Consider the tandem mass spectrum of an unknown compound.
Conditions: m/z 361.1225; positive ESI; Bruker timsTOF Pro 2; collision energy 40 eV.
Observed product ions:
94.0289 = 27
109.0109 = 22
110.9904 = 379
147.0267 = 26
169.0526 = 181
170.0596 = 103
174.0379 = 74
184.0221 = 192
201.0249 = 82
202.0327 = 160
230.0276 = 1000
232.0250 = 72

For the [M+H]+ case the neutral comes to 361.1225 - 1.0073 = 360.1152 Da.
How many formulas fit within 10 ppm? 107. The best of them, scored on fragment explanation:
C16H14F2N6O2 +1.6 ppm, 81%
C9H22FN6O4PS +2.0 ppm, 88%
C12H19F3N2O7 +2.2 ppm, 83%
C18H20N2O4S +2.3 ppm, 97%
C15H19ClF2N4O2 -3.4 ppm, 92%
Given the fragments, C18H20N2O4S is the most plausible formula (+2.3 ppm; RDBE 10).
Product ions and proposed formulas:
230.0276 C12H8NO2S+, loss of C6H13NO2
202.0327 C11H8NOS+, loss of C7H13NO3
201.0249 C11H7NOS+, loss of C7H14NO3
184.0221 C11H6NS+, loss of C7H15NO4
174.0379 C10H8NS+, loss of C8H13NO4
170.0596 C11H8NO+, loss of C7H13NO3S
110.9904 C5H3OS+, loss of C13H18N2O3
Identified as N-{3-[2-(methoxymethyl)morpholine-4-carbonyl]phenyl}thiophene-2-carboxamide (C18H20N2O4S); SMILES: COCC1CN(C(=O)c2cccc(NC(=O)c3cccs3)c2)CCO1
